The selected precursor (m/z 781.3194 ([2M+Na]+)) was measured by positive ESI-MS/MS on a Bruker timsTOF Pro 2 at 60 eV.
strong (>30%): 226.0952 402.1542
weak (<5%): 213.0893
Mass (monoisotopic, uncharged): 379.1644. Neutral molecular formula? C20H21N5O3. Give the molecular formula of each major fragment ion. 402.1542 C20H21N5NaO3+; 226.0952 C11H13N3NaO+. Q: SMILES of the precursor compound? c1(OC)ccccc1-c1nnc(CNc2ccccc2CN2CCNC2=O)o1.
